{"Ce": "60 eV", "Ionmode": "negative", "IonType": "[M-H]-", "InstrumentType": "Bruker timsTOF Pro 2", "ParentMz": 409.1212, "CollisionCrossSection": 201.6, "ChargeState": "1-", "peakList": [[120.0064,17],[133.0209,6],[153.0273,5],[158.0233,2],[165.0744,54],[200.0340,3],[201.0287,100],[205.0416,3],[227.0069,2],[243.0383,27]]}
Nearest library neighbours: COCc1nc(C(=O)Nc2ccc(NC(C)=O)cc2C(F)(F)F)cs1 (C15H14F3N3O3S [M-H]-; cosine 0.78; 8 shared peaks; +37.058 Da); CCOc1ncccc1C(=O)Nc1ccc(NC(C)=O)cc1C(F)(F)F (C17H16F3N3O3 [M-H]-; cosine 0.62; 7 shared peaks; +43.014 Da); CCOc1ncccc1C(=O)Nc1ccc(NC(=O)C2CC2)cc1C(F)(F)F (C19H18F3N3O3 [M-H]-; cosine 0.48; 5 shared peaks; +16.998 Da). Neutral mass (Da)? 410.1276. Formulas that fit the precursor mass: C23H15FN6O (-1.6 ppm), C20H21F3N2O2S (+2.2 ppm), C12H25F3N4O4S2 (+3.8 ppm), C19H20F6O3 (-7.8 ppm), C18H22N2O9 (-9.9 ppm); 205 CHNOPSFCl formulas within 10 ppm. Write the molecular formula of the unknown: C20H21F3N2O2S. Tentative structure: CC(=O)Nc1ccc(NC(=O)c2cc3c(s2)CCCCCC3)c(C(F)(F)F)c1.
